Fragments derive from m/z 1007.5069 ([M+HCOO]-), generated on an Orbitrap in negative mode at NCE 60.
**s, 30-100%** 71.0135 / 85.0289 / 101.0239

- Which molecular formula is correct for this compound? C47H78O20
- Which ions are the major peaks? 101.0239 C4H5O3-, 85.0289 C4H5O2-, 71.0135 C3H3O2-
- So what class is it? Lipids and lipid-like molecules > Steroids and steroid derivatives > Steroidal glycosides
- Output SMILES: COC1CC(OC2CCC3(C)C(=CCC4C3CCC3(C)C(C(C)OC5OC(COC6OC(CO)C(O)C(O)C6O)C(O)C(O)C5O)CCC43O)C2)OC(C)C1OC1OC(C)C(O)C(OC)C1O
